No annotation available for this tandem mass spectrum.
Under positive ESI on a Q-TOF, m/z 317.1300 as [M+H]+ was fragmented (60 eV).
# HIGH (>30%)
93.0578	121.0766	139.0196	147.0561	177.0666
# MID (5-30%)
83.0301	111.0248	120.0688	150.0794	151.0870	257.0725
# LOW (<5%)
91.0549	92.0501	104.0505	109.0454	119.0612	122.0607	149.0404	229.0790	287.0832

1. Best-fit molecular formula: C17H17FN2O3
2. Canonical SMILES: CCOc1c(F)cccc1C(=O)Nc1cnc2c(c1)COCC2
